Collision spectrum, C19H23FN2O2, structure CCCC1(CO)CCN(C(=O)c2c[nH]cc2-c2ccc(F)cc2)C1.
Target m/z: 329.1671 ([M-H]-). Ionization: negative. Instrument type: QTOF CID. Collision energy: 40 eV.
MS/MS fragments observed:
329.167 1.00 "C19H22FN2O2-"
327.152 0.07
299.157 0.07 "C18H20FN2O-"
269.110 0.15 "C16H14FN2O-"
215.062 0.09 "C12H8FN2O-"
186.036 0.06 "C11H5FNO-"
160.056 0.90 "C10H7FN-"
159.048 0.06 "C10H6FN-"
Collision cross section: 179.9
